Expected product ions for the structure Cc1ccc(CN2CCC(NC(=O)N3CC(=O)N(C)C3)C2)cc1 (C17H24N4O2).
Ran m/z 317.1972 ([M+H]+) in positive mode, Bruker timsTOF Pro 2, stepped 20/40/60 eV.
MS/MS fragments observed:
strong (>30%): 105.070 317.198
medium (5-30%): 77.039 79.054 103.055
weak (<5%): 217.134
CCS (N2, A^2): 182.2
